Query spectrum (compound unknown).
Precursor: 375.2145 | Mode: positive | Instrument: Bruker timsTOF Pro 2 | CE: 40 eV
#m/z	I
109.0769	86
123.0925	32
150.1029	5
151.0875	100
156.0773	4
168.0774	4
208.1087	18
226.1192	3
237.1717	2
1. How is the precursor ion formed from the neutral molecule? [M+H]+
2. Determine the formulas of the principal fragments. 208.1087 C10H14N3O2+, 151.0875 C8H11N2O+, 150.1029 C8H12N3+, 123.0925 C7H11N2+, 109.0769 C6H9N2+
3. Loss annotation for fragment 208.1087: C8H13N3O
4. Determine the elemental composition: C18H26N6O3
5. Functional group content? amide, aniline nitrogen, pyrrolidine, pyrazole, pyrimidine
6. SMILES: Cc1cc(CCC(=O)NC2CCN(c3cc(=O)n(C)c(=O)n3C)C2)nn1C
